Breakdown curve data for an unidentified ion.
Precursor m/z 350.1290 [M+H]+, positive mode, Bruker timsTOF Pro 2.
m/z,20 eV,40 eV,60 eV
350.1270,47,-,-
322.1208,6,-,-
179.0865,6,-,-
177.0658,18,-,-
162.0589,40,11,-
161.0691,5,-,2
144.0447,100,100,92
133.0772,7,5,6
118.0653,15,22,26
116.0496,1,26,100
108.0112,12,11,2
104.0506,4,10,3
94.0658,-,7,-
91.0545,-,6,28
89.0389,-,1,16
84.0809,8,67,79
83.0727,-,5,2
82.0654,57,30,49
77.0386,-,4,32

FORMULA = C15H19N5O3S
SMILES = CS(=O)(=O)N1CCC(NC(=O)c2cn(-c3ccccc3)nn2)CC1
